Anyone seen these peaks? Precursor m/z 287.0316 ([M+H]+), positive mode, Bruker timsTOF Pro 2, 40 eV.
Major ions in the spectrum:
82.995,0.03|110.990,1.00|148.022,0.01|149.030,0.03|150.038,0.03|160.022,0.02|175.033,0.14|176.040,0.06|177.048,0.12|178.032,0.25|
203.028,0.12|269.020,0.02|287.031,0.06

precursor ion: C14H11N2OS2+
formula: C14H10N2OS2
name: N-[4-(1,3-thiazol-2-yl)phenyl]thiophene-2-carboxamide
smiles: O=C(Nc1ccc(-c2nccs2)cc1)c1cccs1
